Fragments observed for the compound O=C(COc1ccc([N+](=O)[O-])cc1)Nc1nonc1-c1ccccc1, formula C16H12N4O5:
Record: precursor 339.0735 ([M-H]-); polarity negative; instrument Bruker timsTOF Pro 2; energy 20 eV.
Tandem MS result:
138.020  100 "C6H4NO3-"
220.036  7
236.032  8
281.069  4
339.074  18 "C16H11N4O5-"
Collision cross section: 174.2
